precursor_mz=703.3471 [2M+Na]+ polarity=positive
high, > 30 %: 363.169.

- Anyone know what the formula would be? C20H24N2O3
- Annotate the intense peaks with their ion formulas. 363.169 C20H24N2NaO3+
- Which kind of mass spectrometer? Bruker timsTOF Pro 2
- Energy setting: 20 eV
- Collision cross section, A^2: 258.1
